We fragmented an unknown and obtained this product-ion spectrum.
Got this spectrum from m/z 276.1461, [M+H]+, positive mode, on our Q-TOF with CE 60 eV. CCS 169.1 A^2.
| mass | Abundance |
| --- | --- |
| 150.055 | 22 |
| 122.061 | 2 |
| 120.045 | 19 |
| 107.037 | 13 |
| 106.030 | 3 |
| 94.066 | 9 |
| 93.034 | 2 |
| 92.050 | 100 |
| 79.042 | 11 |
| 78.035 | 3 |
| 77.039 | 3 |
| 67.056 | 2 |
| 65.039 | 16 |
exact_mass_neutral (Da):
275.1382
Formula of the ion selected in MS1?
C13H18N5O2+
Label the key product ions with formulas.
150.055 C8H8NO2+, 120.045 C7H6NO+, 107.037 C4H3N4+, 92.050 C6H6N+, 79.042 C5H5N+
Formula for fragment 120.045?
C7H6NO+
Lost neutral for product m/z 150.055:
C5H10N4
Chemical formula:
C13H17N5O2
Note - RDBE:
8
What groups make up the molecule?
amide; methoxy; pyridine
Connectivity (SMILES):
CCc1nc(CNC(=O)c2ccc(C)nc2OC)n[nH]1
